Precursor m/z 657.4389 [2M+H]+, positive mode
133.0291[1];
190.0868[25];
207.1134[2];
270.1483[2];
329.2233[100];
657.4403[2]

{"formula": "C20H28N2O2", "smiles": "CCN(C)C(=O)c1cccc(C(=O)N2CCCC2C2CCCC2)c1", "name": "3-(2-cyclopentylpyrrolidine-1-carbonyl)-N-ethyl-N-methylbenzamide", "instrument": "Bruker timsTOF Pro 2", "collision_energy": "stepped 20/40/60 eV", "ccs": "256.3"}
